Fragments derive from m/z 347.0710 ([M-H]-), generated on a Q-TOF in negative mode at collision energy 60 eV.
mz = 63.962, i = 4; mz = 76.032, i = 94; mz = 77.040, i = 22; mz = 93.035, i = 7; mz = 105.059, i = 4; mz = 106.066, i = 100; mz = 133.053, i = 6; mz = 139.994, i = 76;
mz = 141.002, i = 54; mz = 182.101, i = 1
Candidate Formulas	C16H16N2O5S (+0.8 ppm), C13H23ClF2O2S2 (-3.8 ppm), C8H19Cl2FN8S (-9.1 ppm); 113 CHNOPSFCl formulas within 10 ppm
Formula	C16H16N2O5S
Smiles	CNC(=O)c1ccc(S(=O)(=O)Nc2cccc(CC(=O)O)c2)cc1
Name	2-{3-[4-(methylcarbamoyl)benzenesulfonamido]phenyl}acetic acid
